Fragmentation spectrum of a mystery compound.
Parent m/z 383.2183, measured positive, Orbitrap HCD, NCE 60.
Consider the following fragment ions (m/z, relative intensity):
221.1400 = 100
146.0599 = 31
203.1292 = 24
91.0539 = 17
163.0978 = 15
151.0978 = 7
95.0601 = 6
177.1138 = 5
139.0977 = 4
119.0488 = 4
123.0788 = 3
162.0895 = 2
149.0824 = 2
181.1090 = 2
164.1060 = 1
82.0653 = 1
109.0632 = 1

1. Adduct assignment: [M+H]+
2. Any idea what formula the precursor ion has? C20H27N6O2+
3. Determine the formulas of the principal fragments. 221.1400 C11H17N4O+; 203.1292 C11H15N4+; 146.0599 C9H8NO+
4. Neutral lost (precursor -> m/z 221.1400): C9H10N2O
5. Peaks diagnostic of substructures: 91.0539 = benzyl/tropylium
6. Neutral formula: C20H26N6O2
7. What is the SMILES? COc1ccc(CNCC2CC(O)CN2c2cc(N(C)C)ncn2)cc1C#N
